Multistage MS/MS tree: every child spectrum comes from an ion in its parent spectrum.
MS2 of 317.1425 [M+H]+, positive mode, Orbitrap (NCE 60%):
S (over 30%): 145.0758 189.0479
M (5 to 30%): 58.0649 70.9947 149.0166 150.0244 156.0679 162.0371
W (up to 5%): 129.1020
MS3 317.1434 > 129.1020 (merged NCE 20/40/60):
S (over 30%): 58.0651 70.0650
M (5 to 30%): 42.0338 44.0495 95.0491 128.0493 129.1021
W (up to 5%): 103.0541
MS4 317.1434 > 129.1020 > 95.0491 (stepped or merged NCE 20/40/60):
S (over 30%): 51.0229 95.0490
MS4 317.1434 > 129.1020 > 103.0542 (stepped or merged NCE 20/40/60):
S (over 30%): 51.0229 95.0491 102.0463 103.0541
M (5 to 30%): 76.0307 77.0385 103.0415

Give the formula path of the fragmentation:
C16H21N4OS+ -(C10H8N2S)-> C6H13N2O+ -(H6N2)-> C6H7O+
Question: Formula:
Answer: C16H20N4OS
Question: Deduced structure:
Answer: N1(C)CCC(N(C)Cc2csc(Nc3ccccc3)n2)C1=O
Question: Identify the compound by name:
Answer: 1-methyl-3-[methyl({[2-(phenylamino)-1,3-thiazol-4-yl]methyl})amino]pyrrolidin-2-one
